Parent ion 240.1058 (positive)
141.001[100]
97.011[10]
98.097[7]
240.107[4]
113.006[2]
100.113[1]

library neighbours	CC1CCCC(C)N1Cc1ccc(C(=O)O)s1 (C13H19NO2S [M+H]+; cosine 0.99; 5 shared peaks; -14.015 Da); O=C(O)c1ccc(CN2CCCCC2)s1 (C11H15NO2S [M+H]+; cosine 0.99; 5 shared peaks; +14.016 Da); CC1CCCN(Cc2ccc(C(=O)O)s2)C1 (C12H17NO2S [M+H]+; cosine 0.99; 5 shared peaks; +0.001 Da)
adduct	[M+H]+
candidate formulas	C10H11F2N5 (+1.1 ppm), C12H17NO2S (+2.2 ppm), C9H18FNO3S (-2.6 ppm); 4 CHNOPSFCl formulas within 5 ppm
formula	C12H17NO2S
fragments	141.001 C6H5O2S+; 98.097 C6H12N+; 97.011 C5H5S+
smiles	CC1CCCCN1Cc1ccc(C(=O)O)s1
name	5-[(2-methylpiperidin-1-yl)methyl]thiophene-2-carboxylic acid
instrument	Orbitrap ID-X
collision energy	NCE 30
